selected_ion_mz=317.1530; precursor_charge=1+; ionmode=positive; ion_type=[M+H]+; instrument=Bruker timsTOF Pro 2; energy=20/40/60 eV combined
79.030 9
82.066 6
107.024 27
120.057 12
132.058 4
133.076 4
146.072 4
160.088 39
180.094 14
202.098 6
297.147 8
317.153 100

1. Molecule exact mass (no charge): 316.1448
2. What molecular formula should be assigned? C15H17FN6O
3. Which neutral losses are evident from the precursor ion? FH (hydrogen fluoride) to 297.147
4. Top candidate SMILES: CN(CC1CC(F)CN1c1ccncn1)C(=O)c1cncnc1
